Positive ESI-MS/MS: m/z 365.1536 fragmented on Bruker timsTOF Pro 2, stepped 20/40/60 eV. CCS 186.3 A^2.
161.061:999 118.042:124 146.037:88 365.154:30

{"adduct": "[M+H]+", "candidate_formulas": "C18H24N2O4S (+1.8 ppm), C12H25N6O3PS (+4.6 ppm), C13H28ClF2N2O3P (-8.5 ppm); 91 CHNOPSFCl formulas within 10 ppm", "formula": "C18H24N2O4S", "fragments": "161.061 C10H9O2+, 146.037 C9H6O2+, 118.042 C8H6O+", "smiles": "COc1ccc2oc(CN3CCCN(S(=O)(=O)C4CC4)CC3)cc2c1"}
